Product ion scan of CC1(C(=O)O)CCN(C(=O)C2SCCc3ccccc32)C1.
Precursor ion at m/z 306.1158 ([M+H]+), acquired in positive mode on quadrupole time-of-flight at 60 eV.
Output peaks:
mz,intensity,formula
84.0811,5,C5H10N+
91.0547,5,C7H7+
115.0548,100,C9H7+
116.0623,33,C9H8+
134.0192,13,C8H6S+
149.0426,34,C9H9S+
CCS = 167.0
